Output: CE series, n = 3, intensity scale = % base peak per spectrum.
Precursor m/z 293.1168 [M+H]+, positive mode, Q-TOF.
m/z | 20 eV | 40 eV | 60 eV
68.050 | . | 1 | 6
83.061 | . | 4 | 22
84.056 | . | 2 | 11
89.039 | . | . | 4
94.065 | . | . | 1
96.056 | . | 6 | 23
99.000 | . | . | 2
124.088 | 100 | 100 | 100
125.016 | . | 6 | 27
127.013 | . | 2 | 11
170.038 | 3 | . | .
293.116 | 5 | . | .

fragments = 125.016 C7H6Cl+; 124.088 C6H10N3+; 84.056 C3H6N3+
formula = C14H17ClN4O
smiles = c1(C)nc(C(C)(C)NC(=O)Cc2ccc(Cl)cc2)n[nH]1
